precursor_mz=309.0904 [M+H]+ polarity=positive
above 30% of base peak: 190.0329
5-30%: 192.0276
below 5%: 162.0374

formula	C14H16N2O4S
smiles	COC(=O)C(CO)NC(=O)c1cc(C)sc1-n1cccc1
instrument	Bruker timsTOF Pro 2
collision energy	20 eV
ccs	164.9
